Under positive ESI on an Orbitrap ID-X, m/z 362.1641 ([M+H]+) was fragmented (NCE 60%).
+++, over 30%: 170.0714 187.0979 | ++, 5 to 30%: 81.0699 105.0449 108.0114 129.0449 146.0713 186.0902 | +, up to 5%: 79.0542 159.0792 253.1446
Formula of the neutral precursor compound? C17H23N5O2S
Connectivity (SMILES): Cc1nc(NC2CCCC2CNS(C)(=O)=O)cc(-c2ccccn2)n1
